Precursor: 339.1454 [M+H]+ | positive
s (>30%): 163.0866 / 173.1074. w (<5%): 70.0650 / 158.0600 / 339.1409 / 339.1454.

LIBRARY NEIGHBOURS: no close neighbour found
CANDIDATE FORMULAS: C18H18N4O3 (+0.7 ppm), C15H27FO3S2 (-1.3 ppm), C12H24Cl2N6O (-2.2 ppm), C12H19N8O2P (+3.7 ppm), C16H23N2O4P (-4.2 ppm); 27 CHNOPSFCl formulas within 5 ppm
FORMULA: C18H18N4O3
FRAGMENTS: 173.1074 C11H13N2+; 163.0866 C9H11N2O+; 70.0650 C4H8N+
SMILES: c1ccc2[nH]c(C(NC(=O)c3ccc(C(=O)O)cn3)C(C)C)nc2c1
INSTRUMENT: Orbitrap ID-X
COLLISION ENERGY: NCE 30%
